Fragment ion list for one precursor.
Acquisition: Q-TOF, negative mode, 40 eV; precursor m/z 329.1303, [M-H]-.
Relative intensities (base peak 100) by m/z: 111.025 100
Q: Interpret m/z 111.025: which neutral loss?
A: C12H14N2O2
Q: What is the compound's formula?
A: C18H19FN2O3
Q: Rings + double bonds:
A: 10
Q: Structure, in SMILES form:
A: CNC(=O)c1ccc(NC(=O)CCCOc2ccccc2F)cc1
